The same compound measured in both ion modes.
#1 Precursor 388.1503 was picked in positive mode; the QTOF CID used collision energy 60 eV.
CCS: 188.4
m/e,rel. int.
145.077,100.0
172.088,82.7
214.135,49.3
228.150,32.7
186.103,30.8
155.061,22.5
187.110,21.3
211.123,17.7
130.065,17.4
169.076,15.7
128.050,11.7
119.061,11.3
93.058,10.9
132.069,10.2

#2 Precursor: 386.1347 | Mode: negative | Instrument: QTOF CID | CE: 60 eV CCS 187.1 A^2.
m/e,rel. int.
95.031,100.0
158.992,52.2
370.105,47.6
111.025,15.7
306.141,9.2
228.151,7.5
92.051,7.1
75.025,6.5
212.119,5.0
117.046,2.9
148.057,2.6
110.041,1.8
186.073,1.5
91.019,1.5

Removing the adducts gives 387.1430 from 388.1503 as [M+H]+, 387.1420 from 386.1347 as [M-H]-.
FORMULA: C20H22FN3O2S
FRAGMENTS: from the [M-H]- precursor, 370.105 C19H17FN3O2S-; 228.151 C14H18N3-; 212.119 C13H14N3-; 158.992 C6H4FO2S-; 95.031 C6H4F-
SMILES: c1(NS(=O)(=O)c2cccc(F)c2)c(C)c(C(C)(C)C)nn1-c1ccccc1
NAME: N-(3-tert-butyl-4-methyl-1-phenyl-1H-pyrazol-5-yl)-3-fluorobenzene-1-sulfonamide
